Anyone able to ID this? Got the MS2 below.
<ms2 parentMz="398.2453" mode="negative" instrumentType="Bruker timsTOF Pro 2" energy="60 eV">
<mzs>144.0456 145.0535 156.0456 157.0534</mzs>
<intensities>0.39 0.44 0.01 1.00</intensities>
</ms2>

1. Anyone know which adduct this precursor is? [M-H]-
2. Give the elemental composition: C23H33N3O3
3. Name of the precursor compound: 4-(cyclopentyloxy)-N-[2-(4-ethoxy-1H-indol-3-yl)ethyl]piperidine-1-carboxamide
4. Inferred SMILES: CCOc1cccc2[nH]cc(CCNC(=O)N3CCC(OC4CCCC4)CC3)c12
